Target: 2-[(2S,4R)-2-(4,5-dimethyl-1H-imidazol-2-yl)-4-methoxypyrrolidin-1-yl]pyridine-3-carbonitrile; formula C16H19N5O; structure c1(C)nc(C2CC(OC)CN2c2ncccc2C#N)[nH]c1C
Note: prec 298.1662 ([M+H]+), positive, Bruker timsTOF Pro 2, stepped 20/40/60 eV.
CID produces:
Major at m/z 147.0922.
Moderate at m/z 103.0295,123.0920,131.0609,133.0647,144.0563,161.0587,170.0716,176.0823,266.1402,298.1668.
